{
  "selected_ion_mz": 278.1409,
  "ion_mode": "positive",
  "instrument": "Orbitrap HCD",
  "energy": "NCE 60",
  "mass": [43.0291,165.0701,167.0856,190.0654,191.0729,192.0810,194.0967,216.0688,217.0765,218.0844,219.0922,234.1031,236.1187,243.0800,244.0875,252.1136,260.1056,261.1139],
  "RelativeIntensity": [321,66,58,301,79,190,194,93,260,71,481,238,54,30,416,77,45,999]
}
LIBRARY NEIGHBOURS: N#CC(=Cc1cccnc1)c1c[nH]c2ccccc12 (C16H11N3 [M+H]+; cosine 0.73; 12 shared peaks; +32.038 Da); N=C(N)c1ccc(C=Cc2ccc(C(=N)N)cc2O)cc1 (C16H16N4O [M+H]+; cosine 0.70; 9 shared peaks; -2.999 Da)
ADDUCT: [M+H]+
FORMULA: C16H15N5
PRECURSOR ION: C16H16N5+
FRAGMENTS: 261.1139 C16H13N4+; 244.0875 C16H10N3+; 219.0922 C15H11N2+
GROUPS: benzene ring, indole
NAME: dapi
SMILES: N=C(N)c1ccc(-c2cc3ccc(C(=N)N)cc3[nH]2)cc1
